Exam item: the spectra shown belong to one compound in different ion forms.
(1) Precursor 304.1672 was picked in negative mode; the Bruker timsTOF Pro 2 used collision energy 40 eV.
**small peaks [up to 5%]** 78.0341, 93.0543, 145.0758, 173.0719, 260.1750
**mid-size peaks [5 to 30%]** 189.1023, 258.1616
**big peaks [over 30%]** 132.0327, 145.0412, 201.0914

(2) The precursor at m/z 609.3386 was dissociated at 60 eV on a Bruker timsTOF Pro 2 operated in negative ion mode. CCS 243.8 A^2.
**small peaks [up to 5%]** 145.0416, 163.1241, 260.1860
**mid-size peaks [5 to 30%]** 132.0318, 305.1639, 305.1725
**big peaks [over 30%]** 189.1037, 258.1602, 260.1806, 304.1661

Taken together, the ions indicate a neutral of 305.1745 from 304.1672 as [M-H]-; 305.1729 from 609.3386 as [2M-H]-.
Question: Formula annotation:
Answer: C16H23N3O3
Question: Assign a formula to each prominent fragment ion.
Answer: from the [2M-H]- precursor, 304.1661 C16H22N3O3-; 258.1602 C15H20N3O-; 189.1037 C11H13N2O-; 163.1241 C10H15N2-; 145.0416 C8H5N2O-
Question: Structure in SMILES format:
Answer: CC(C)CC(NC(=O)c1cccnc1N1CCCC1)C(=O)O
